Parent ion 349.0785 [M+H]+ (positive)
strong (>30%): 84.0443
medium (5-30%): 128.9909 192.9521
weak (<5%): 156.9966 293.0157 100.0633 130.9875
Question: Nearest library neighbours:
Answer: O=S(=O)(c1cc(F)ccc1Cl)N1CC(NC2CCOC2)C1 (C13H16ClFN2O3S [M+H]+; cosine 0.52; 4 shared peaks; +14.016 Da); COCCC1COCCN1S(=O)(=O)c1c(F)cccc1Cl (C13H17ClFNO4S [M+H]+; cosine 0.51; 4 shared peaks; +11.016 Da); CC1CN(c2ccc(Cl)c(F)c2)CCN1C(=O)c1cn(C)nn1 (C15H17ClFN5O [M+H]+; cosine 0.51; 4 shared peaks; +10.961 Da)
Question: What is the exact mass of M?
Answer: 348.0711
Question: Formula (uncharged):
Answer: C14H18ClFN2O3S
Question: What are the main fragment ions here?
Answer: 192.9521 C6H3ClFO2S+, 128.9909 C6H3ClF+, 84.0443 C4H6NO+
Question: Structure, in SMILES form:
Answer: CC(C)(C)N1CC(NS(=O)(=O)c2cc(F)ccc2Cl)CC1=O
Question: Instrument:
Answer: Bruker timsTOF Pro 2
Question: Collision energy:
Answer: 40 eV
Question: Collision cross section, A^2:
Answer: 173.1
